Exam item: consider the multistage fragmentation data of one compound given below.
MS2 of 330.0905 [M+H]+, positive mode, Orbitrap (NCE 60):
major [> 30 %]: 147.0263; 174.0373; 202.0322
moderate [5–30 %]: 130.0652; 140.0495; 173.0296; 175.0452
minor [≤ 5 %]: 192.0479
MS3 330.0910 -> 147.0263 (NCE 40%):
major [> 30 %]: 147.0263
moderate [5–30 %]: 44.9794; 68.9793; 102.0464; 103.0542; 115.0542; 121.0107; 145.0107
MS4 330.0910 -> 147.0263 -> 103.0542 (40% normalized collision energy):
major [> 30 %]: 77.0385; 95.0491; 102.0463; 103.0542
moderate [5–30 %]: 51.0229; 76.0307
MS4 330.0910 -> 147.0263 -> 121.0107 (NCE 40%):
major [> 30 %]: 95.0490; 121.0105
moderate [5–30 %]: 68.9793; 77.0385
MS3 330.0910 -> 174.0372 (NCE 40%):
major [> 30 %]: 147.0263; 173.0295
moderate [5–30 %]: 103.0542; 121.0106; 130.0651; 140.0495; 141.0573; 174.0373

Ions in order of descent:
C16H16N3O3S+ -(C6H8N2O3)-> C10H8NS+
Candidate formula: C16H15N3O3S
Structure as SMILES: Cc1nc(-c2cccs2)ccc1C(=O)NC1CCC(=O)NC1=O
